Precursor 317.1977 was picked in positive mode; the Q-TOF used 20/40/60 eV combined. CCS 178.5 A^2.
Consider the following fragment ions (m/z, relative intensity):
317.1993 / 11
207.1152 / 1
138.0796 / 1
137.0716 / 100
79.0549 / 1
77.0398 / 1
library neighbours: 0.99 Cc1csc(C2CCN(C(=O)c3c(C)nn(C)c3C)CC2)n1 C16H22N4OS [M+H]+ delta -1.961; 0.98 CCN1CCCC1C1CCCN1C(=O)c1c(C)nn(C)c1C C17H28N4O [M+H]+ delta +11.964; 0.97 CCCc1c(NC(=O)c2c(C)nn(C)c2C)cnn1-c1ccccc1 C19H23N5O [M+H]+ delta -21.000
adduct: [M+H]+
neutral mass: 316.1899
formula: C17H24N4O2
precursor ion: C17H25N4O2+
fragments: 137.0716 C7H9N2O+
smiles: COc1c(C)cnc(CN(C)C(=O)c2c(C)nn(C)c2C)c1C
